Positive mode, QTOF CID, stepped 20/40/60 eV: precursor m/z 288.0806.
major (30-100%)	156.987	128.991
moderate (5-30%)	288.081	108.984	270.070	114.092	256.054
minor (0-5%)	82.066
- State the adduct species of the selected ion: [M+H]+
- Neutral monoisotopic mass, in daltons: 287.0724
- Candidate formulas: C13H15ClFNO3 (+3.0 ppm), C9H8F3N7O (-3.2 ppm), C11H11F6NO (-4.0 ppm), C13H18ClNO2S (-4.7 ppm); 40 CHNOPSFCl formulas within 10 ppm
- From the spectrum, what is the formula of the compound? C13H15ClFNO3
- Which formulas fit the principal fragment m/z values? 270.070 C13H14ClFNO2+, 156.987 C7H3ClFO+, 128.991 C6H3ClF+, 114.092 C6H12NO+, 108.984 C6H2Cl+
- Which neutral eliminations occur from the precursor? H2O (water) to 270.070
- Substructure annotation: amide, alcohol, methoxy, benzene ring, pyrrolidine, aryl fluoride, aryl chloride
- Structure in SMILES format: COC1CC(CO)N(C(=O)c2cccc(F)c2Cl)C1
- Assigned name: [(2S,4R)-1-(2-chloro-3-fluorobenzoyl)-4-methoxypyrrolidin-2-yl]methanol
